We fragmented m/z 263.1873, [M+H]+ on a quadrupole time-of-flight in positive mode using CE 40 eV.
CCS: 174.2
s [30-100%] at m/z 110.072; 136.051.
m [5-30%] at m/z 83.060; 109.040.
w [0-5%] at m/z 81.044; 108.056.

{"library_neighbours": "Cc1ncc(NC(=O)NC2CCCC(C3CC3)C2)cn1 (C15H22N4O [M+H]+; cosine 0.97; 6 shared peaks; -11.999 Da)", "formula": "C14H22N4O", "fragments": "136.051 C6H6N3O+; 110.072 C5H8N3+; 108.056 C5H6N3+; 83.060 C4H7N2+; 81.044 C4H5N2+", "smiles": "Cc1ncc(NC(=O)NCC2CCCCCC2)cn1"}
